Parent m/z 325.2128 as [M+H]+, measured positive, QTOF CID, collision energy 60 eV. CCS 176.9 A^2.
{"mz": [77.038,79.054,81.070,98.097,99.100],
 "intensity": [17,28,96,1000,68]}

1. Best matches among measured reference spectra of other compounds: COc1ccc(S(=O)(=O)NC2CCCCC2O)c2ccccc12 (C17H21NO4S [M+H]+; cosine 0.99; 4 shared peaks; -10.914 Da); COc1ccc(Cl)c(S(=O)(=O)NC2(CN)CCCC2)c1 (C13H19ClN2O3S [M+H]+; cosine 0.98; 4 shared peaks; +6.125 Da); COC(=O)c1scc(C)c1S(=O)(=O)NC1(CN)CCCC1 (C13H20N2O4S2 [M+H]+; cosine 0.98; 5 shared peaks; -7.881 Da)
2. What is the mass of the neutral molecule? 324.2049
3. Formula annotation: C17H28N2O4
4. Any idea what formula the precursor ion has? C17H29N2O4+
5. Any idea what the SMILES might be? CC(=O)NC1(C(=O)NC2CC(O)C23CCOCC3)CCCCC1
